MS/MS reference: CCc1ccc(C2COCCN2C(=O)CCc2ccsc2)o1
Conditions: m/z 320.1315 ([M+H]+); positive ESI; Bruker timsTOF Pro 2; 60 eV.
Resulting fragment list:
97.0110 100 C5H5S+
111.0265 6 C6H7S+
99.0077 5
86.0595 5 C4H8NO+
138.0387 3 C7H8NS+
Ion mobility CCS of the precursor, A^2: 172.7
